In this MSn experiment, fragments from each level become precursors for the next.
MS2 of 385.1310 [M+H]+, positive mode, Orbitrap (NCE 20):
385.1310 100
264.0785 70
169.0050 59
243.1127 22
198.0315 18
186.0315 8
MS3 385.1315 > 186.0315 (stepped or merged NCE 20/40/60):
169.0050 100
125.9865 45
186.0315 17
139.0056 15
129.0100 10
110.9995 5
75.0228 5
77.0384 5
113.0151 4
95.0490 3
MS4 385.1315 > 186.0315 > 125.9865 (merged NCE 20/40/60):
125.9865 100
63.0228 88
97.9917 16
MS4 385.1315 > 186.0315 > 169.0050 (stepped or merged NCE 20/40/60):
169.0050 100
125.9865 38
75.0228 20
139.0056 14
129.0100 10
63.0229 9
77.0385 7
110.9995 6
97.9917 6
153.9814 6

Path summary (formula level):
C21H22ClN2O3+ -(C13H13NO)-> C8H9ClNO2+ -(C2H6NO)-> C6H3ClO+
C21H22ClN2O3+ -(C13H13NO)-> C8H9ClNO2+ -(H3N)-> C8H6ClO2+
Chemical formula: C21H21ClN2O3
Assigned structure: COc1cc(Cl)ccc1C(=O)N1CC2CC(NC(=O)c3ccccc3)C1C2
